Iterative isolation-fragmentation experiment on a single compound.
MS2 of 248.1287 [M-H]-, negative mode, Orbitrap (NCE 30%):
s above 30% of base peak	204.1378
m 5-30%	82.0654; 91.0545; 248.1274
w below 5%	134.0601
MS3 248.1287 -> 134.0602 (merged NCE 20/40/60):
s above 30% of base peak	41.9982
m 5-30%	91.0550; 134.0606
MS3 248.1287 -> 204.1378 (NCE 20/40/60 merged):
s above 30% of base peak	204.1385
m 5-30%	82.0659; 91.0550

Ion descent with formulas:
C14H18NO3- -(C6H10O2)-> C8H8NO-
C14H18NO3- -(CO2)-> C13H18NO-
FORMULA	C14H19NO3
SMILES	Cc1cccc(C(=O)NC(CC(C)C)C(=O)O)c1
